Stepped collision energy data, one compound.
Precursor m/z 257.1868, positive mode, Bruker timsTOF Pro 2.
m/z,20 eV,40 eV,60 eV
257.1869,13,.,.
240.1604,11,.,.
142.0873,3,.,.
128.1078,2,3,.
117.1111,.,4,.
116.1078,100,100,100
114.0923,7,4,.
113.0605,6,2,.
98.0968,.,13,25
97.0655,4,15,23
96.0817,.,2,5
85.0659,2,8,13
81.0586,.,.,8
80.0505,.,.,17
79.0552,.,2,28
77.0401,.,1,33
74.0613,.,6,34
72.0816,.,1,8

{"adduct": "[M+H]+", "formula": "C13H24N2O3", "smiles": "CCC1CN(C(=O)C2(CN)CCOCC2)CCO1"}
